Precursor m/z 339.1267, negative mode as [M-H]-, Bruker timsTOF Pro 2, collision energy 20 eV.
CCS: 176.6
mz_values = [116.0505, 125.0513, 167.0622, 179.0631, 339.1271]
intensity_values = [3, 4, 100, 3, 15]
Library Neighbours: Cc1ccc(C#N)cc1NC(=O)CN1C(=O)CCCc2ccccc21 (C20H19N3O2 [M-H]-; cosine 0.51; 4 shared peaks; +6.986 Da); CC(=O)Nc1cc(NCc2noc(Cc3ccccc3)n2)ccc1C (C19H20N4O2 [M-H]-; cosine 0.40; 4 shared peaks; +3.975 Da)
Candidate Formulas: C18H17FN4O2 (+1.2 ppm), C14H23ClF2N2O3 (-7.5 ppm), C13H15F3N8 (-9.4 ppm); 59 CHNOPSFCl formulas within 10 ppm
Formula: C18H17FN4O2
Precursor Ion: C18H16FN4O2-
Fragments: 167.0622 C8H8FN2O-, 125.0513 C6H6FN2-, 116.0505 C8H6N-
Smiles: CC(=O)Nc1ccc(F)c(NCc2nnc(Cc3ccccc3)o2)c1
